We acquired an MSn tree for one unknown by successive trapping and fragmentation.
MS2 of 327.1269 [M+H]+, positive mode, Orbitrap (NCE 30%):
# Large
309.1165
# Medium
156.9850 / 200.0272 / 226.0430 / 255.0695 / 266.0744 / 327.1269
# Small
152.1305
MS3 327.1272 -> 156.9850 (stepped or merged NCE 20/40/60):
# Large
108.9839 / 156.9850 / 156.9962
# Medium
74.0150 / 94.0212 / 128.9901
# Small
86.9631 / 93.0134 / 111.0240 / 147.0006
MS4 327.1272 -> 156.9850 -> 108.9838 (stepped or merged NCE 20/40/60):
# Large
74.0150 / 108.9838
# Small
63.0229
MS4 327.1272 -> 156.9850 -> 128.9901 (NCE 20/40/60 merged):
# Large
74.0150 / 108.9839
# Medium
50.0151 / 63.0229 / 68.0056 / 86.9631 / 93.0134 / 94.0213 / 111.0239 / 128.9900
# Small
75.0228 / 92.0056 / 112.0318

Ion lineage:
C16H21ClFN2O2+ -(C9H18N2O)-> C7H3ClFO+ -(CHFO)-> C6H2Cl+
C16H21ClFN2O2+ -(C9H18N2O)-> C7H3ClFO+ -(CO)-> C6H3ClF+
Question: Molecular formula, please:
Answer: C16H20ClFN2O2
Question: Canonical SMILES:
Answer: O=C(c1c(F)cccc1Cl)N1CCN(CC(O)C2CC2)CC1
